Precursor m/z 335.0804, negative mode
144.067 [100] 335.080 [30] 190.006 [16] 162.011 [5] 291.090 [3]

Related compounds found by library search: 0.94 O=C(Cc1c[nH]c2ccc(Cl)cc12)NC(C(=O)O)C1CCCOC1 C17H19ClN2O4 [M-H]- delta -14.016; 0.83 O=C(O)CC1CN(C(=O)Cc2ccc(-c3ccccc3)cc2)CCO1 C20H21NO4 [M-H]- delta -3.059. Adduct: [M-H]-. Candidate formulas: C16H17ClN2O4 (0.0 ppm), C20H11F3N2 (+0.7 ppm), C9H16F4N4O3S (-0.7 ppm), C8H18ClFN4O7 (+8.5 ppm), C19H13FN2O3 (-9.9 ppm); 98 CHNOPSFCl formulas within 10 ppm. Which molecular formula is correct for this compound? C16H17ClN2O4. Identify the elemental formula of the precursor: C16H16ClN2O4-. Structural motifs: carboxylic acid, amide, benzene ring, indole, aryl chloride. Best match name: 4-[2-(5-chloro-1H-indol-3-yl)acetamido]oxane-4-carboxylic acid. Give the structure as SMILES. O=C(Cc1c[nH]c2ccc(Cl)cc12)NC1(C(=O)O)CCOCC1. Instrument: Bruker timsTOF Pro 2. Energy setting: stepped 20/40/60 eV. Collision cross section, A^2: 179.6.
